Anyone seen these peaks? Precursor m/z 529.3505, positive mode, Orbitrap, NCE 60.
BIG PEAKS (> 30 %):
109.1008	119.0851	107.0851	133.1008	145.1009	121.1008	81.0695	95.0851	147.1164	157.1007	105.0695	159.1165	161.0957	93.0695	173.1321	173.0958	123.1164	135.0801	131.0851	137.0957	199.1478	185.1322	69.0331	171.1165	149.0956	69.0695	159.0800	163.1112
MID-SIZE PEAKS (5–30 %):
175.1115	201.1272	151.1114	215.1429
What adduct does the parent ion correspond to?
[M+H]+
Monoisotopic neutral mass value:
528.3451
Molecular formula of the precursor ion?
C32H49O6+
For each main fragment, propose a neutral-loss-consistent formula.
119.0851 C9H11+; 109.1008 C8H13+; 107.0851 C8H11+
Give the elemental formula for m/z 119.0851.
C9H11+
Single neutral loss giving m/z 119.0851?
C23H38O6
Proposed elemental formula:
C32H48O6
From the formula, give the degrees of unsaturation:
9
Q: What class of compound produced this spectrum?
Prenol lipids
Substructure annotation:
ester, ketone, alcohol, epoxide, steroid-type tetracycle
Which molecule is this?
Alisol C monoacetate
Output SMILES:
C1CC(=O)C(C)(C)C2CCC3(C)C(C(O)CC4=C(C(C)CC(OC(C)=O)C5OC5(C)C)C(=O)CC43C)C12C
Family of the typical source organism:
Alismataceae
